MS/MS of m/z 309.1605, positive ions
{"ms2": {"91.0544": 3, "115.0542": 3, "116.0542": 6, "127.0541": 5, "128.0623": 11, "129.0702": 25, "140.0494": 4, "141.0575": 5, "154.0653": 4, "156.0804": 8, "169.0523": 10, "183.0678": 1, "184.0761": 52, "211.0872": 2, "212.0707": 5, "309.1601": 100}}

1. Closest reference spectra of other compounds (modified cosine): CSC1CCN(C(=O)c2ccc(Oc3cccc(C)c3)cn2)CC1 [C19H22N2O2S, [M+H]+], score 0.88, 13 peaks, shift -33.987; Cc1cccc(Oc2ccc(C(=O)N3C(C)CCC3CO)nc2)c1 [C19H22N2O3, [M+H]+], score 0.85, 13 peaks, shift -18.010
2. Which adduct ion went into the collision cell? [M+H-H2O]+
3. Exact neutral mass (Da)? 326.1630
4. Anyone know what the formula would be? C19H22N2O3
5. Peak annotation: 212.0707 C13H10NO2+, 184.0761 C12H10NO+, 169.0523 C11H7NO+, 156.0804 C11H10N+, 154.0653 C11H8N+, 141.0575 C10H7N+, 140.0494 C10H6N+
6. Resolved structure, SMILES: Cc1cccc(Oc2ccc(C(=O)N3CCCCC3CO)nc2)c1
7. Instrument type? Bruker timsTOF Pro 2
8. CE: stepped 20/40/60 eV
9. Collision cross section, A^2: 177.6
